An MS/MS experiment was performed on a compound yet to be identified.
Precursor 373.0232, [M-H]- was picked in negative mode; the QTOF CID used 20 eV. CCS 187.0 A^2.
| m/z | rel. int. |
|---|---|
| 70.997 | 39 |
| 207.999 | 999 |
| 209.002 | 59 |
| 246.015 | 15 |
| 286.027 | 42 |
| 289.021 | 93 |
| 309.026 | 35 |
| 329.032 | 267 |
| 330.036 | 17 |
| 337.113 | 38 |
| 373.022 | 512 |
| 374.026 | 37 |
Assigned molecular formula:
C15H13ClF2N2O3S
Moieties:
carboxylic acid, amide, benzene ring, thiazole, aryl chloride
Compound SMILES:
FC(F)CC(NC(=O)c1sc(-c2ccc(Cl)cc2)nc1C)C(=O)O
